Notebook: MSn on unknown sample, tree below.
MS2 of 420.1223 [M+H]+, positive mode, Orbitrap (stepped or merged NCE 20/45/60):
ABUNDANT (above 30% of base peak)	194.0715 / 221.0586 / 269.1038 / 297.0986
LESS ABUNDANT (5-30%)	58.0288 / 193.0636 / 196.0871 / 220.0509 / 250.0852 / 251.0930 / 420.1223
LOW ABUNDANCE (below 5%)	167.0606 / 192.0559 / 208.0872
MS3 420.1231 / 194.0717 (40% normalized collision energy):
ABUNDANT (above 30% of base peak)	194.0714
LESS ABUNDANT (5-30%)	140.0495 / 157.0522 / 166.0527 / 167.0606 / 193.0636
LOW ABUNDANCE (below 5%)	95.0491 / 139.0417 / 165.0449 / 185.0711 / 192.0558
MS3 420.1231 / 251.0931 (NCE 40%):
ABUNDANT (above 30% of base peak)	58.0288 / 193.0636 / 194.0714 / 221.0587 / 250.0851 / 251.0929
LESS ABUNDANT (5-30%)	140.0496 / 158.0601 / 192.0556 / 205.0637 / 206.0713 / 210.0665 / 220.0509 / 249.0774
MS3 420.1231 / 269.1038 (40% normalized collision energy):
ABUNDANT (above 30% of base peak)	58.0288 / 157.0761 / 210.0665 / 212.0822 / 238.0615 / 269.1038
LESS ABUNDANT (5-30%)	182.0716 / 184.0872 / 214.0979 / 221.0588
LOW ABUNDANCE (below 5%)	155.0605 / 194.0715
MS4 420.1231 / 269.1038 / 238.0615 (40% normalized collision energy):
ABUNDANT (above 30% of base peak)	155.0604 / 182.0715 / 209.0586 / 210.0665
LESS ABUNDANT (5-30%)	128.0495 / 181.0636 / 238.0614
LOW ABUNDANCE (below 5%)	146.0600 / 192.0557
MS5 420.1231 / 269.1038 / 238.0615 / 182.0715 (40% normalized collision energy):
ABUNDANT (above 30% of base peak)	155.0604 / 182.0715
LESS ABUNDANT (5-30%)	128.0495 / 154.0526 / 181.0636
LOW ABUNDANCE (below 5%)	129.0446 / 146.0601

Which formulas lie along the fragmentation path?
C22H19ClN5O2+, minus C10H11ClN2O2 gives C12H8N3+
C22H19ClN5O2+, minus C8H8ClNO gives C14H11N4O+
FORMULA: C22H18ClN5O2
SMILES: CNC(=O)c1ccc(-c2cnc3cnc(C(=O)N(C)c4ccc(Cl)cc4)cn23)cc1
